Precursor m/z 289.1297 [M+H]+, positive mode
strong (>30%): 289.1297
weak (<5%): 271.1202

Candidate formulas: C14H16N4O3 (+0.6 ppm), C12H18F2N4S (+1.4 ppm), C9H19F3N4OS (-2.6 ppm); 14 CHNOPSFCl formulas within 5 ppm
So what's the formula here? C14H16N4O3
Assign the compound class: Organoheterocyclic compounds / Pyridopyrimidines
Proposed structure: CCn1cc(C(=O)O)c(=O)c2cnc(N3CCCC3)nc21
Which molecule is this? piromidic acid
MS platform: Orbitrap ID-X
Which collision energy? NCE 20%
